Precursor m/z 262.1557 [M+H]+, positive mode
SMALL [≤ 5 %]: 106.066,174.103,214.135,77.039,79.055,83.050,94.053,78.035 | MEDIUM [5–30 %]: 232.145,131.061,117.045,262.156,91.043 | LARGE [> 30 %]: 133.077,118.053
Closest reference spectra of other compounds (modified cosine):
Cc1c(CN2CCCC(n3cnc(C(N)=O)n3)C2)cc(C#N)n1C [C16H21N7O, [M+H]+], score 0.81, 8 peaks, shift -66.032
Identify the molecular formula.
C14H19N3O2
Formula, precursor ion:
C14H20N3O2+
What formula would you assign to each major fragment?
232.145 C13H18N3O+, 133.077 C8H9N2+, 131.061 C8H7N2+, 118.053 C7H6N2+, 117.045 C7H5N2+
Moieties:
amide, pyrimidine
Suggested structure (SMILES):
CCC1(C(=O)NC(c2ncccn2)C2CC2)COC1
Compound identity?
N-[cyclopropyl(pyrimidin-2-yl)methyl]-3-ethyloxetane-3-carboxamide
Which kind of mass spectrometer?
Bruker timsTOF Pro 2
CE:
stepped 20/40/60 eV
CCS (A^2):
161.5
